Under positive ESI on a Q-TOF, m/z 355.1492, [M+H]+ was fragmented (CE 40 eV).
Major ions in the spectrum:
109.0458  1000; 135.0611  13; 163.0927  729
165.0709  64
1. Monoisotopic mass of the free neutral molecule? 354.1413
2. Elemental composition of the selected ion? C17H24FN2O3S+
3. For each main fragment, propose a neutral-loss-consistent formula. 165.0709 C10H10FO+, 163.0927 C11H12F+, 109.0458 C7H6F+
4. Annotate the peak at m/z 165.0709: C10H10FO+
5. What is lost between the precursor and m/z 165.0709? C7H14N2O2S
6. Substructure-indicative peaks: 109.0458 = fluorobenzyl
7. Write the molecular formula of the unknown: C17H23FN2O3S
8. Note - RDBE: 7
9. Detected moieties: amide, sulfonamide, benzene ring, pyrrolidine, aryl fluoride
10. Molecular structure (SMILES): CS(=O)(=O)NC1CCN(C(=O)C2(c3ccccc3F)CCCC2)C1
